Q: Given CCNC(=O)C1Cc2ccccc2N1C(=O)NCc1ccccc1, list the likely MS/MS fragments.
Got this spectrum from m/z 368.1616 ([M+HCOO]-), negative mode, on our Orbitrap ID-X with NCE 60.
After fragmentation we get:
m/z          Abundance    label
--------------------------------------
44.9977      20
116.0499     100          C8H6N-
118.0655     9            C8H8N-
144.0447     25           C9H6NO-
171.0919     6            C11H11N2-
189.1024     42           C11H13N2O-
